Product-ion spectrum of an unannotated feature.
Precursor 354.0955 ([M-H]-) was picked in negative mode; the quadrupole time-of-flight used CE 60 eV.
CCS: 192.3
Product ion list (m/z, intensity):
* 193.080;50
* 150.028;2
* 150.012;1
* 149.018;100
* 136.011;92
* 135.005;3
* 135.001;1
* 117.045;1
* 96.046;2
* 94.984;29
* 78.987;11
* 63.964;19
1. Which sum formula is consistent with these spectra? C15H21N3O3S2
2. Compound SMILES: C(C(C)C)n1nc(C)c2cc(C(=O)NC3CCS(=O)(=O)C3)sc21
3. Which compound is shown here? N-(1,1-dioxo-1lambda6-thiolan-3-yl)-3-methyl-1-(2-methylpropyl)-1H-thieno[2,3-c]pyrazole-5-carboxamide
